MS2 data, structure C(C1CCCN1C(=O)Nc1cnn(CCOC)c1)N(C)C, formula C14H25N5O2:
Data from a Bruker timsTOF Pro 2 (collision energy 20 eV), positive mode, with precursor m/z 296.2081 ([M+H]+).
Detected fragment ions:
M/Z,I(rel)
129.1392,999
84.0812,333
296.2091,182
251.1511,180
155.1184,24
